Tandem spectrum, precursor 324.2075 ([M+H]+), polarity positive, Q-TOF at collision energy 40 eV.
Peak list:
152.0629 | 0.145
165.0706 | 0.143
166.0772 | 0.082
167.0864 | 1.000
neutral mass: 323.1998
formula: C20H25N3O
rdbe: 10
smiles: C(N)(=O)C(C)N1CCN(C(c2ccccc2)c2ccccc2)CC1
name: 2-[4-(diphenylmethyl)piperazin-1-yl]propanamide
